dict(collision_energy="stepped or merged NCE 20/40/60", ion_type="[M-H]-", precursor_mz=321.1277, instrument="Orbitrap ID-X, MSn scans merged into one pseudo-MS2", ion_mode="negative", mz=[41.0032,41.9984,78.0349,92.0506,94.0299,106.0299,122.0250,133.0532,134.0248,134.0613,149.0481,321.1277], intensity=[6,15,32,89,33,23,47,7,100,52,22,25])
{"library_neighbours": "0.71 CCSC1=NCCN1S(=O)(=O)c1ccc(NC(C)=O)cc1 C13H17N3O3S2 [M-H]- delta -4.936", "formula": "C16H22N2O3S", "precursor_ion": "C16H21N2O3S-", "fragments": "134.0613 C8H8NO-; 133.0532 C8H7NO-; 92.0506 C6H6N-; 41.9984 CNO-; 41.0032 C2HO-", "diagnostic_ions": "41.9984 = cyanate", "smiles": "CC(=O)Nc1ccc(S(=O)(=O)NCC2CC3CCC2C3)cc1"}
